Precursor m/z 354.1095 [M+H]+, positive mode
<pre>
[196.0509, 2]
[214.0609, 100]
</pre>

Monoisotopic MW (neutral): 353.1025. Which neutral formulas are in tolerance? C19H11N7O (-0.8 ppm), C11H20F5N3S2 (+1.0 ppm), C15H22ClF2NO2S (-1.6 ppm), C16H20FN3OS2 (-2.7 ppm); 44 CHNOPSFCl formulas within 5 ppm. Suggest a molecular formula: C19H11N7O. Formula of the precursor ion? C19H12N7O+. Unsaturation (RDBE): 18. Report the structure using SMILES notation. c1cccc2[nH]nc(-c3noc(-c4ccn(-c5cccc(C#N)c5)n4)n3)c12. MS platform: Orbitrap ID-X. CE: NCE 20%.
